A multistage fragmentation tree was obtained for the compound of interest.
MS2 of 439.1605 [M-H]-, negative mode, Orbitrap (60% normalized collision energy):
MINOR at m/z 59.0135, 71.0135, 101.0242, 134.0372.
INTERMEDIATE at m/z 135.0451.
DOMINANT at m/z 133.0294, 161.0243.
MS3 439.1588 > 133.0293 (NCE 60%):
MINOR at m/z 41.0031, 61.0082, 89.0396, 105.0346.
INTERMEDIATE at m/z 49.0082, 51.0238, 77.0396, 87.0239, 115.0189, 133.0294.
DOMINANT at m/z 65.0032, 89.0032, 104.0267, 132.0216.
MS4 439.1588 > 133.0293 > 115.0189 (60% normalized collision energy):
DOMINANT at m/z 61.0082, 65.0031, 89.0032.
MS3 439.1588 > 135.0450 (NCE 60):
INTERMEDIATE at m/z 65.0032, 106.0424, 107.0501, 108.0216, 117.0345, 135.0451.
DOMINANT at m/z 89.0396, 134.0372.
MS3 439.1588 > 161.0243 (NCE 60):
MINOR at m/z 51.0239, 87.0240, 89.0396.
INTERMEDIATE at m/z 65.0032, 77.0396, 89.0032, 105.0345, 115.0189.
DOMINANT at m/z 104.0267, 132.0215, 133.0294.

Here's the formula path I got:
C21H27O10- -(C13H22O8)-> C8H5O2- -(H2O)-> C8H3O-
C21H27O10- -(C13H20O8)-> C8H7O2-
C21H27O10- -(C12H22O7)-> C9H5O3-
- What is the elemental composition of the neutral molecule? C21H28O10
- Which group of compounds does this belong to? Phenylpropanoids and polyketides > Cinnamic acids and derivatives > Hydroxycinnamic acids and derivatives
- Name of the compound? Grandidentoside
- Assigned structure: O=C(C=Cc1ccc(O)c(O)c1)OC1C(OC2CCCCC2O)OC(CO)C(O)C1O
